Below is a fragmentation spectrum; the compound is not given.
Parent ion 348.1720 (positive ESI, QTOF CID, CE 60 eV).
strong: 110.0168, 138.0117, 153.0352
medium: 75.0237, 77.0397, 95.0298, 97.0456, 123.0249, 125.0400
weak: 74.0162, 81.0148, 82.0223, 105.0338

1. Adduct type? [M+H]+
2. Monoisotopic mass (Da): 347.1645
3. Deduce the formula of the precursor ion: C18H23FN3O3+
4. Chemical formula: C18H22FN3O3
5. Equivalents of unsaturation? 9
6. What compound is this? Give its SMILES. COCC1CN(C(=O)c2c(F)cccc2OC)CC1c1cnn(C)c1
